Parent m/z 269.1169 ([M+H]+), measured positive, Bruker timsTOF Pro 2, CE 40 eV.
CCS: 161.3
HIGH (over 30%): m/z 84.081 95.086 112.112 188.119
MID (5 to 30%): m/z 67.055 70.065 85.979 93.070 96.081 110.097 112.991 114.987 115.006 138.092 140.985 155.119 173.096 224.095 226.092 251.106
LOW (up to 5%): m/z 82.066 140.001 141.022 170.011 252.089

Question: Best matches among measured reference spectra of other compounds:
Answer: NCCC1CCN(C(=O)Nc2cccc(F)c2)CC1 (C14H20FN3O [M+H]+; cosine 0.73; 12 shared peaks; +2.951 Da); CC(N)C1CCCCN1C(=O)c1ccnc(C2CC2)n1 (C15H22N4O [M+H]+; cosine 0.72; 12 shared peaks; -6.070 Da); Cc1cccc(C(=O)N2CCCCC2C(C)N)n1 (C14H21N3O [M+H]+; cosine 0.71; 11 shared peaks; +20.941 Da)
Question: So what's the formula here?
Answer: C12H17ClN4O
Question: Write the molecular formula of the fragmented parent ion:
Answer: C12H18ClN4O+
Question: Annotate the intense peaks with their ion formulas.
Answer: 112.112 C7H14N+; 95.086 C7H11+; 84.081 C5H10N+
Question: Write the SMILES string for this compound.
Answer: CC(N)C1CCCCN1C(=O)c1ncncc1Cl
